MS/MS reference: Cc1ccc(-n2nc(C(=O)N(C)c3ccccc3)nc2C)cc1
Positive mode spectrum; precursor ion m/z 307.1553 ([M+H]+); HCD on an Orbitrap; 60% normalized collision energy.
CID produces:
79.0538 11 = C6H7+; 91.0538 7 = C7H7+; 96.0553 9; 103.0537 3; 104.0491 17 = C7H6N+; 109.0644 9; 119.0600 17; 121.0646 6; 131.0600 100; 199.0979 16 = C11H11N4+; 200.0818 4 = C11H10N3O+
